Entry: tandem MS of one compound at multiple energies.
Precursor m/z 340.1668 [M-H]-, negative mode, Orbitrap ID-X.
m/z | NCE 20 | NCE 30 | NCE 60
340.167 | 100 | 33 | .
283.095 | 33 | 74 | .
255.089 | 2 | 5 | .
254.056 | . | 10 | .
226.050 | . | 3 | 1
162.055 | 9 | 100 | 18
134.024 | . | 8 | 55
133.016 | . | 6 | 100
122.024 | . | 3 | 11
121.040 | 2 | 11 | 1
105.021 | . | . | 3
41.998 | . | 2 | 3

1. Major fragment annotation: 283.095 C15H13N3O3-, 254.056 C13H8N3O3-, 162.055 C9H8NO2-, 121.040 C6H5N2O-
2. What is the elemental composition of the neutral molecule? C19H23N3O3
3. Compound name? N'-(4-butoxy-3-ethoxybenzylidene)nicotinohydrazide
4. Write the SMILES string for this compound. CCCCOc1ccc(C=NNC(=O)c2cccnc2)cc1OCC
